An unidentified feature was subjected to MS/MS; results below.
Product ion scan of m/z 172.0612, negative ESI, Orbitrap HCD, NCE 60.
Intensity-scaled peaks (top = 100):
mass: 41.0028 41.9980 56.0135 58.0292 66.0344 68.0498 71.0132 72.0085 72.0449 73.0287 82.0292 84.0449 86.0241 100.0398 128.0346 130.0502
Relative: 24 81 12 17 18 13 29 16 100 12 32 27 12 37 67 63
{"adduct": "[M-H]-", "formula": "C7H11NO4", "smiles": "CC(=O)N1CC(O)CC1C(=O)O", "name": "Oxaceprol"}
